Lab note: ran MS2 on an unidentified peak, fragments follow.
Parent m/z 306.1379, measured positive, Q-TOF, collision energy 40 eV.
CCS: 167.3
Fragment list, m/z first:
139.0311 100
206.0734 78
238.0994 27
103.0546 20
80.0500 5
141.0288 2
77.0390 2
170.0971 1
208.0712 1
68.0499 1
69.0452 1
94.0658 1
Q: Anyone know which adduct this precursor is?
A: [M+H]+
Q: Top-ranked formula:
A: C16H20ClN3O
Q: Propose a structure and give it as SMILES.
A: COC1CC(c2ncc[nH]2)N(CCc2cccc(Cl)c2)C1
